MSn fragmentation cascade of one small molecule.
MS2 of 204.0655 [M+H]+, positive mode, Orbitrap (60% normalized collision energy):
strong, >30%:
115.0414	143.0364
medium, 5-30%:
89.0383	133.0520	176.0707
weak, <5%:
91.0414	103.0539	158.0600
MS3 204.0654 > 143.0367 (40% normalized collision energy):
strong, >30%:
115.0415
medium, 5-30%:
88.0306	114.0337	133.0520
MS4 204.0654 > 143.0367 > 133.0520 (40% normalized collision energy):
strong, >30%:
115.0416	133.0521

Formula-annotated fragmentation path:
C11H10NO3+ -(C2H5O2)-> C9H5NO+
- Anyone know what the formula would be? C11H9NO3
- Proposed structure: COc1nc(C(=O)O)cc2ccccc12
